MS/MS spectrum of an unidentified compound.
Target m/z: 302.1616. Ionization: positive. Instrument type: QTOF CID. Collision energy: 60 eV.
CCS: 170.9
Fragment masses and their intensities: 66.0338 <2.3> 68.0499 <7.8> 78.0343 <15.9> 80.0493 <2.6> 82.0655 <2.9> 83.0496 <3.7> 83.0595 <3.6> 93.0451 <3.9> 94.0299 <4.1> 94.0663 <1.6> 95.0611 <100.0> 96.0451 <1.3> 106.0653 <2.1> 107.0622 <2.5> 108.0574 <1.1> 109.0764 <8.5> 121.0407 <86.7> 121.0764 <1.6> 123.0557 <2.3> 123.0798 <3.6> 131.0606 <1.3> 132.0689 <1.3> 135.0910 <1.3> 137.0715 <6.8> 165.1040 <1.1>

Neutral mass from [M+H]+: 302.1616 - 1.0073 = 301.1543 Da.
Formula: C15H19N5O2, +1.5 ppm, RDBE 9 (one of 23 candidates at 10 ppm).
Assign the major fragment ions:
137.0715 C7H9N2O+, loss of C8H11N3O
121.0407 C6H5N2O+, loss of C9H15N3O
109.0764 C6H9N2+, loss of C9H11N3O2
95.0611 C5H7N2+, loss of C10H13N3O2
94.0299 C5H4NO+, loss of C10H16N4O
78.0343 C5H4N+, loss of C10H16N4O2
68.0499 C4H6N+, loss of C11H14N4O2
For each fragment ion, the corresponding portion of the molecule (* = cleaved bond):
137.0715 *CCOC(*)c1cnn(C)c1
121.0407 *C(=O)Nc1cccnc1
95.0611 *Nc1cccnc1
78.0343 *c1cccnc1
Structure: Cn1cc(C2OCCCC2NC(=O)Nc2cccnc2)cn1 (C15H19N5O2).
Stereochemistry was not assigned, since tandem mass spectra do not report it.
